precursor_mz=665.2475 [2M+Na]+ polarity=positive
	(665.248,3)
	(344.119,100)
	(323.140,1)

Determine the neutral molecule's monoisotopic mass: 321.1289. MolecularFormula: C16H17F2N3O2. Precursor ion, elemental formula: C32H34F4N6NaO4+. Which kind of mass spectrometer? Bruker timsTOF Pro 2. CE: 20 eV. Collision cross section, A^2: 247.8.
